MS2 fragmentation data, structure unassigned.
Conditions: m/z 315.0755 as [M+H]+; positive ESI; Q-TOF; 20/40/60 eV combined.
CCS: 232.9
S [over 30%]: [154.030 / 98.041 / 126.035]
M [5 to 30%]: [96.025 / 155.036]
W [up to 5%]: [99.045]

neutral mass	314.0678
precursor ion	C14H11F4N2O2+
fragments	154.030 C7H5FNO2+; 126.035 C6H5FNO+; 96.025 C5H3FN+
formula	C14H10F4N2O2
rdbe	9
groups	amide; benzene ring; pyridine; trifluoromethyl; aryl fluoride
smiles	O=C(Cn1cc(F)ccc1=O)Nc1ccccc1C(F)(F)F
